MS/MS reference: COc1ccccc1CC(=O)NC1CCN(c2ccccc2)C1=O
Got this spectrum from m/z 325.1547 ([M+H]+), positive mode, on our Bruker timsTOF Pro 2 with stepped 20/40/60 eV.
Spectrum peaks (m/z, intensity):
77.040/3 [C6H5+];91.055/41 [C7H7+];93.070/4 [C7H9+];104.050/3 [C7H6N+];106.066/62 [C7H8N+];121.066/43 [C8H9O+];132.081/3 [C9H10N+];159.092/2 [C10H11N2+];160.077/12 [C10H10NO+];177.103/100 [C10H13N2O+];307.145/7 [C19H19N2O2+];325.156/8 [C19H21N2O3+]
